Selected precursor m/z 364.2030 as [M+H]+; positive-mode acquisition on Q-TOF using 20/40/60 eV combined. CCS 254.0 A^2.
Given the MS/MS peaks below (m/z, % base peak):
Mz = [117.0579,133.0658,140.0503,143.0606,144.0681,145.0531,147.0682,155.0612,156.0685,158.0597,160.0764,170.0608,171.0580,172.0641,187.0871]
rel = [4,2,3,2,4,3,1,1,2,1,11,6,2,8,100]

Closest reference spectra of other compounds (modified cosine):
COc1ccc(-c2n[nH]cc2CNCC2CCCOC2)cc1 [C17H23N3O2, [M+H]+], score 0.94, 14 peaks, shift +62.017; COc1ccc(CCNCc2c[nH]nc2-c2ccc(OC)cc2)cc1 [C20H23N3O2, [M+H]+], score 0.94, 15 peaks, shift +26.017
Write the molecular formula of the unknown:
C22H25N3O2
Determine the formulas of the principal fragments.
187.0871 C11H11N2O+, 172.0641 C10H8N2O+, 160.0764 C10H10NO+
Can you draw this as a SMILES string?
COc1ccc(-c2n[nH]cc2CNCC2CCOC2c2ccccc2)cc1
